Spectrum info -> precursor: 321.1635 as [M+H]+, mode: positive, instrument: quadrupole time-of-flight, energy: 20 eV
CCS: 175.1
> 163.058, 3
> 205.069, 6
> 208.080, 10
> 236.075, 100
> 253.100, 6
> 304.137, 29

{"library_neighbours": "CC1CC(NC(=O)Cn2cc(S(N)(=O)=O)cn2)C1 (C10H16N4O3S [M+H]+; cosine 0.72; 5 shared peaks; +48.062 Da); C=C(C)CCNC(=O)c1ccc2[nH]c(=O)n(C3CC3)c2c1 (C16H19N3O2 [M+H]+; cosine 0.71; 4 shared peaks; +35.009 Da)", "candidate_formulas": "C17H24N2O2S (+1.2 ppm), C9H20F4N6O2 (-6.8 ppm), C9H23ClF2N6O2 (+7.2 ppm), C9H21ClN10O (-8.2 ppm); 34 CHNOPSFCl formulas within 10 ppm", "formula": "C17H24N2O2S", "rdbe": "7", "smiles": "c1(C(=O)NCC(C)(C)C(N)=O)ccccc1SCC=C(C)C"}
